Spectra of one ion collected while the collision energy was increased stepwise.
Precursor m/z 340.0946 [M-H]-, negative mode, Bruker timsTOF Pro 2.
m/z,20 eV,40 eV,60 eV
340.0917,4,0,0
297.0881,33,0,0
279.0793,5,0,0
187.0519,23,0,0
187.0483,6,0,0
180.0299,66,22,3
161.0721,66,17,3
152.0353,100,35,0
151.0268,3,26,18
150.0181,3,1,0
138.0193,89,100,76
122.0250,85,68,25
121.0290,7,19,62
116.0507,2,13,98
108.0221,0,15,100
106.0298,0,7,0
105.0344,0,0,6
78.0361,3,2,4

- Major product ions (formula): 297.0881 C16H13N2O4-; 187.0519 C10H7N2O2-; 180.0299 C8H6NO4-; 161.0721 C9H9N2O-; 152.0353 C7H6NO3-; 151.0268 C7H5NO3-; 138.0193 C6H4NO3-; 122.0250 C6H4NO2-
- Assigned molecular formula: C17H15N3O5
- Putative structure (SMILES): NC(=O)C1Cc2ccccc2N1C(=O)COc1ccc([N+](=O)[O-])cc1
